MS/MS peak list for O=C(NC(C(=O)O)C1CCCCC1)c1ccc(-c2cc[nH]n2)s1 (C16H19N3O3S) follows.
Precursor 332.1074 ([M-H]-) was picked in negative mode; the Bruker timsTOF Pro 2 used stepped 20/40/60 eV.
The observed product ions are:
mass | Intensity
149.018 | 100
332.109 | 30
91.031 | 11
288.119 | 8
245.112 | 6
121.011 | 6
115.030 | 5
254.130 | 4
205.032 | 3
CCS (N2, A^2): 187.3
